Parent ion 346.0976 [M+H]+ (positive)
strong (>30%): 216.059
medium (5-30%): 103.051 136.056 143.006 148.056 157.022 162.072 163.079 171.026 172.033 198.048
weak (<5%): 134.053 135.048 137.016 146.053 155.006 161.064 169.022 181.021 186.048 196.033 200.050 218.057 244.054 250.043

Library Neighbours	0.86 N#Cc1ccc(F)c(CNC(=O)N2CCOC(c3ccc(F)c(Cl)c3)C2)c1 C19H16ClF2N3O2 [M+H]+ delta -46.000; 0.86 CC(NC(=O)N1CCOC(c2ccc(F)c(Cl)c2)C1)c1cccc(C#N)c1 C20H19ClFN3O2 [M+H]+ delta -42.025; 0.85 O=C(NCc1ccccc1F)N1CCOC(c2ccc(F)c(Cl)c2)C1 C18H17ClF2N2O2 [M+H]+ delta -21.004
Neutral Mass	345.0892
Formula	C14H17ClFN3O4
Smiles	NC(=O)NC(CO)C(=O)N1CCOC(c2ccc(F)cc2Cl)C1
Name	{1-[2-(2-chloro-4-fluorophenyl)morpholin-4-yl]-3-hydroxy-1-oxopropan-2-yl}urea
Instrument	Bruker timsTOF Pro 2
Collision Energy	40 eV
Ccs	177.3
